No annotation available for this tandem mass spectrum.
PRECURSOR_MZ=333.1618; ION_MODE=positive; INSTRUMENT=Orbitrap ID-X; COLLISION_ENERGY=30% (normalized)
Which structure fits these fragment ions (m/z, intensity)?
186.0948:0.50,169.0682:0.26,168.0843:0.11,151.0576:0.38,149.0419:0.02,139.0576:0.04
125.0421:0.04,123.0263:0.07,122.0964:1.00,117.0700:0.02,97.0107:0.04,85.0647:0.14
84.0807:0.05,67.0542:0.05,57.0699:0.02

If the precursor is [M+H]+, then M = 333.1618 - 1.0073 = 332.1545 Da.
With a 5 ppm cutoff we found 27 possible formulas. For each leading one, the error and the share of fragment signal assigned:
C11H21FN8OS +0.7 ppm, 100%
C10H20N8O5 -3.4 ppm, 94%
C18H24N2O2S -4.0 ppm, 100%
C14H20N8S +4.1 ppm, 67%
Tie-break: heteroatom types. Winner C18H24N2O2S (-4.0 ppm, RDBE 8); runner-up C11H21FN8OS needs more element kinds.
Working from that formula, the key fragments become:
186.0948 C9H16NOS+, loss of C9H9NO
169.0682 C9H13OS+, loss of C9H12N2O
168.0843 C9H14NS+, loss of C9H11NO2
151.0576 C9H11S+, loss of C9H14N2O2
123.0263 C7H7S+, loss of C11H18N2O2
122.0964 C8H12N+, loss of C10H13NO2S
85.0647 C5H9O+, loss of C13H16N2OS
84.0807 C5H10N+, loss of C13H15NO2S
67.0542 C5H7+, loss of C13H18N2O2S
Possible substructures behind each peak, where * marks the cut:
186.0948 *NCCC(CCO)c1cccs1
169.0682 *CCC(CCO)c1cccs1
168.0843 *CCC(CCN*)c1cccs1
151.0576 *CCC(CC*)c1cccs1
Hence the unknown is Cc1ccc(NC(=O)NCCC(CCO)c2cccs2)cc1C, corresponding to C18H24N2O2S.
